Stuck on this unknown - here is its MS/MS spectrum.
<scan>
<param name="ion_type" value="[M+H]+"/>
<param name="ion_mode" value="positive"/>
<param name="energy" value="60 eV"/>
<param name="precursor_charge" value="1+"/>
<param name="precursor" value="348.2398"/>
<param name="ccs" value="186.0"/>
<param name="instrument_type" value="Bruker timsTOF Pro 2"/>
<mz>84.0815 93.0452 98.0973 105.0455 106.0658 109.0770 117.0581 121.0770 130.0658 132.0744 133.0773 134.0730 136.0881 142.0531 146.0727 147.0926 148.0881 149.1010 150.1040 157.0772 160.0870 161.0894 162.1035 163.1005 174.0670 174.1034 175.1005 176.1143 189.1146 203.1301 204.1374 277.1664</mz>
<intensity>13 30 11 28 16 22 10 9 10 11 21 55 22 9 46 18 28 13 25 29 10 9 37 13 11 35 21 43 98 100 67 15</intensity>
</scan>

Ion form [M+H]+; neutral M computed as 348.2398 - 1.0073 = 347.2325.
13 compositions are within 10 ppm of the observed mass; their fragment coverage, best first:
C18H29N5O2 +1.1 ppm, 96%
C16H34N3O3P -3.6 ppm, 41%
C17H34ClN3O2 -4.1 ppm, 37%
C13H27F2N9 -9.3 ppm, 36%
Taking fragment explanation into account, C18H29N5O2 ranks highest (+1.1 ppm; RDBE 7).
With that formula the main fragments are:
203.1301 C11H15N4+, loss of C7H15NO2
189.1146 C10H13N4+, loss of C8H17NO2
174.1034 C10H12N3+, loss of C8H18N2O2
162.1035 C9H12N3+, loss of C9H18N2O2
157.0772 C10H9N2+, loss of C8H21N3O2
148.0881 C8H10N3+, loss of C10H20N2O2
146.0727 C8H8N3+, loss of C10H22N2O2
134.0730 C7H8N3+, loss of C11H22N2O2
105.0455 C6H5N2+, loss of C12H25N3O2
Substructure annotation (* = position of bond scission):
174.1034 *c1nc(C)c(C)c(N2CCC(*)C2)n1
105.0455 *c1nc(*)c(C)c(C)n1
Formula C18H29N5O2 - structure CN(C)C1CCN(c2nc(C(=O)N3CCC(O)CC3)nc(C)c2C)C1.
